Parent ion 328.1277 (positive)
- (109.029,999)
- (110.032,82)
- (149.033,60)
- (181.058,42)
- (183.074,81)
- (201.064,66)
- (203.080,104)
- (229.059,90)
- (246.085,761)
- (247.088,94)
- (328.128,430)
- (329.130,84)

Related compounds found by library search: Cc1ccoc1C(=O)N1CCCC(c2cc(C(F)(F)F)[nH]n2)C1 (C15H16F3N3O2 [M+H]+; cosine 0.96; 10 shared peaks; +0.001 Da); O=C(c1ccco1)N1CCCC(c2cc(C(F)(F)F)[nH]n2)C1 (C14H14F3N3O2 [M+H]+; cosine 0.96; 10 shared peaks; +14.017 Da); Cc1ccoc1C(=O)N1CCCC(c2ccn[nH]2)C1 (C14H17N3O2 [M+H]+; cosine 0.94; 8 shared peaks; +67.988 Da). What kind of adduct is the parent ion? [M+H]+. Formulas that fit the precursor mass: C15H16F3N3O2 (+2.9 ppm), C12H20ClF6N (+4.8 ppm), C10H17ClF3N7 (+5.6 ppm); 52 CHNOPSFCl formulas within 10 ppm. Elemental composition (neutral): C15H16F3N3O2. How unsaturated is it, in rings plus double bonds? 8. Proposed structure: Cc1ccc(C(=O)N2CCCC(c3cc(C(F)(F)F)[nH]n3)C2)o1. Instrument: Bruker timsTOF Pro 2. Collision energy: stepped 20/40/60 eV. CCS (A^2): 171.6.
